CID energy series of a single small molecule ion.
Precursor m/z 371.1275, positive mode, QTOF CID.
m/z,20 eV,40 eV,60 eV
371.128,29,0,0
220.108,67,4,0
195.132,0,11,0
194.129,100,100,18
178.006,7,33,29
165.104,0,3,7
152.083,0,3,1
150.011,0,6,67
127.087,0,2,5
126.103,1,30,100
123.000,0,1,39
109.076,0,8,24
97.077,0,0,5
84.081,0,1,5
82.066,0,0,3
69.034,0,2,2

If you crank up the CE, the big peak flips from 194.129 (C10H16N3O+) to 126.103 (C6H12N3+).
Question: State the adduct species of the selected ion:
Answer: [M+H]+
Question: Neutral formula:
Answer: C19H19ClN4O2
Question: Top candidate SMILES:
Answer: O=C(c1[nH]c2ccccc2c1Cl)N1CCCC(c2noc(C3CC3)n2)C1
Question: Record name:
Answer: 3-chloro-2-[3-(5-cyclopropyl-1,2,4-oxadiazol-3-yl)piperidine-1-carbonyl]-1H-indole
